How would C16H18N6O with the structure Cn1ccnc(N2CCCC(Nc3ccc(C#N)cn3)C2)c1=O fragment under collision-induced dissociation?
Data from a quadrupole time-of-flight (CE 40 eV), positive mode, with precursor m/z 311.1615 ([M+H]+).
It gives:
over 30% | 186.103 [C11H12N3+] / 158.072 [C9H8N3+] / 132.056 [C7H6N3+] / 164.082 [C8H10N3O+] / 192.114 [C10H14N3O+]
5 to 30% | 138.067 [C6H8N3O+] / 144.056 [C8H6N3+] / 103.030 [C6H3N2+]
up to 5% | 151.087 [C8H11N2O+] / 111.056 [C5H7N2O+] / 163.085 / 126.067 [C5H8N3O+] / 120.056 [C6H6N3+] / 130.041 [C7H4N3+] / 150.067 [C7H8N3O+] / 171.080 / 157.064 / 131.061 [C8H7N2+] / 184.087 [C11H10N3+]
